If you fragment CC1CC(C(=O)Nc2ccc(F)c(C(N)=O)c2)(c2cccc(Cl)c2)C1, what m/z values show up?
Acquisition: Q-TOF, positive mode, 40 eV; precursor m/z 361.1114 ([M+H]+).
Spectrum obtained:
| MZ | RelativeIntensity |
| :-: | :-: |
| 129.071 | 39 |
| 130.078 | 38 |
| 143.085 | 36 |
| 144.094 | 74 |
| 151.031 | 39 |
| 165.047 | 67 |
| 179.063 | 62 |
| 302.039 | 100 |
Collision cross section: 193.0
